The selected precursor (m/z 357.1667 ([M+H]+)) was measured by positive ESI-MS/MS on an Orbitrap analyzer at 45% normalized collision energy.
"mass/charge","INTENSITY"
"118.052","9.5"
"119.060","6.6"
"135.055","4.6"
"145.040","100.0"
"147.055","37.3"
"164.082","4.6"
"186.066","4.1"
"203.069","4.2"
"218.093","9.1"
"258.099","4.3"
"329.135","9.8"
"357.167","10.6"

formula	C17H20N6O3
smiles	CCn1c(C2CC(OC)CN2C(=O)c2ccc3nccn3c2)n[nH]c1=O
